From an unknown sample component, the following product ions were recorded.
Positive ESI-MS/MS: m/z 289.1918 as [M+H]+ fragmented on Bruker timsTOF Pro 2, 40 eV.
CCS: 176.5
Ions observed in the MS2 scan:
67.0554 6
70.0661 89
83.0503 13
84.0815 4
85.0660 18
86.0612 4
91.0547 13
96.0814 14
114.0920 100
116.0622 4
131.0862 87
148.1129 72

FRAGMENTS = 148.1129 C10H14N+, 131.0862 C10H11+, 114.0920 C6H12NO+, 85.0660 C5H9O+, 70.0661 C4H8N+
FORMULA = C17H24N2O2
GROUPS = amide; secondary amine; benzene ring
SMILES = CC1c2ccccc2CCN1C(=O)CNCC1CCCO1
